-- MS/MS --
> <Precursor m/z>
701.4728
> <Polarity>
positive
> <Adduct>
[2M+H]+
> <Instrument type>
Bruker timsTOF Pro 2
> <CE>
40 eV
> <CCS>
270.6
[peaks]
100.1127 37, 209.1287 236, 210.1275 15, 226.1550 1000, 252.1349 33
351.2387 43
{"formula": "C18H30N4O3", "smiles": "CCC(CC)c1cc(C(=O)NCCNC(=O)NC2CCCCC2)on1"}
